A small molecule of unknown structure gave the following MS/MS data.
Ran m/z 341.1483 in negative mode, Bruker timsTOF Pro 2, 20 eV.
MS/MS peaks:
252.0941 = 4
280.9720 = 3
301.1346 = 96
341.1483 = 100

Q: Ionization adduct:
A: [M-H]-
Q: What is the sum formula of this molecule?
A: C17H21F3N2O2
Q: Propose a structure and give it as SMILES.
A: CCC(C)C(=O)NCC(=O)NC1CC1c1ccccc1C(F)(F)F
